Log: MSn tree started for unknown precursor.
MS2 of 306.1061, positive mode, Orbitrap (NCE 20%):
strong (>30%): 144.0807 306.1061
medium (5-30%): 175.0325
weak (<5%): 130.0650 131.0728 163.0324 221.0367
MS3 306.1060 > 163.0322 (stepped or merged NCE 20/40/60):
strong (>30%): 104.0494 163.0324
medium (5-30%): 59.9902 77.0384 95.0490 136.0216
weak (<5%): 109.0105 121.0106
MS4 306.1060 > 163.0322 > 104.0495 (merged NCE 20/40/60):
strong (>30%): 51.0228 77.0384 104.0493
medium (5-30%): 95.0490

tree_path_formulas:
C18H16N3S+ -(C10H9N)-> C8H7N2S+ -(CHNS)-> C7H6N+
adduct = [M+H]+
formula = C18H15N3S
smiles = c1ccccc1-c1nnc(Cn2c(C)cc3ccccc32)s1
